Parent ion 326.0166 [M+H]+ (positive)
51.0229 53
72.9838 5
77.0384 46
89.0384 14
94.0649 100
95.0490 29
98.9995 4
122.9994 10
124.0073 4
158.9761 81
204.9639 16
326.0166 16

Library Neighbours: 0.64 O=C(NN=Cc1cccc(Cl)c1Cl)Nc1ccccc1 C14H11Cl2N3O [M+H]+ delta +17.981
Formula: C15H13Cl2NOS
Fragments: 158.9761 C7H5Cl2+, 94.0649 C6H8N+, 77.0384 C6H5+
Diagnostic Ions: 77.0384 = phenyl
Groups: amide, thioether, benzene ring, aryl chloride
Smiles: O=C(CSCc1c(Cl)cccc1Cl)Nc1ccccc1
Instrument: Orbitrap ID-X, MSn scans merged into one pseudo-MS2
Collision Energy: stepped or merged NCE 15/20/40/60
